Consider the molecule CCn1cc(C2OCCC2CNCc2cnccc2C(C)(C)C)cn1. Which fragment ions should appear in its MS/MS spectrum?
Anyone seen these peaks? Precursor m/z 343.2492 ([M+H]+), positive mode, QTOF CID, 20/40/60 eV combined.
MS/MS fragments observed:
94.065 <68> <C6H8N+>
106.065 <107> <C7H8N+>
107.073 <100> <C7H9N+>
120.081 <38> <C8H10N+>
132.081 <169> <C9H10N+>
133.088 <129> <C9H11N+>
134.096 <112> <C9H12N+>
136.111 <47> <C9H14N+>
148.113 <460> <C10H14N+>
150.128 <43> <C10H16N+>
153.103 <32> <C8H13N2O+>
162.115 <24> <C10H14N2+>
167.118 <140> <C9H15N2O+>
177.139 <1000> <C11H17N2+>
343.250 <99> <C20H31N4O+>
CCS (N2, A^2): 184.7
